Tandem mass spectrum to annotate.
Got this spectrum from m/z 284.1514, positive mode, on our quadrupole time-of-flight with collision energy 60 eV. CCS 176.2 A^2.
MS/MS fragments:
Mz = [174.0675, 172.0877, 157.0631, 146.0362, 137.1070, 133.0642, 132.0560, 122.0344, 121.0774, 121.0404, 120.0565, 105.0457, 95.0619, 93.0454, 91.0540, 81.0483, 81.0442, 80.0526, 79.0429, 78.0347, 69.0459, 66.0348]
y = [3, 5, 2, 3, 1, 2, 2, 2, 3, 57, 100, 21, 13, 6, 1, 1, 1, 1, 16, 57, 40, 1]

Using [M+H]+, the arithmetic 284.1514 - 1.0073 gives 283.1441 Da for M.
A 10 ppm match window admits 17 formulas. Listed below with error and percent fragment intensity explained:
C12H18FN5O2 -1.2 ppm, 94%
C15H17N5O +2.9 ppm, 97%
C13H22N3O2P -3.0 ppm, 94%
C14H22ClN3O -3.6 ppm, 94%
C12H21N5OS -9.0 ppm, 94%
Fragments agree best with C15H17N5O, which has 10 rings plus double bonds and a +2.9 ppm error.
With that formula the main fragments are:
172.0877 C10H10N3+, loss of C5H8N2O
120.0565 C6H6N3+, loss of C9H12N2O
95.0619 C5H7N2+, loss of C10H11N3O
93.0454 C5H5N2+, loss of C10H13N3O
79.0429 C5H5N+, loss of C10H13N4O
78.0347 C5H4N+, loss of C10H14N4O
69.0459 C3H5N2+, loss of C12H13N3O
Which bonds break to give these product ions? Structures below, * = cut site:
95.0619 *CC(*)n1ccnc1
93.0454 *CC(*)n1ccnc1
79.0429 *c1ccncc1
78.0347 *c1ccncc1
The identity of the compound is CC(C)CC(c1nc(-c2ccncc2)no1)n1ccnc1, formula C15H17N5O.
Without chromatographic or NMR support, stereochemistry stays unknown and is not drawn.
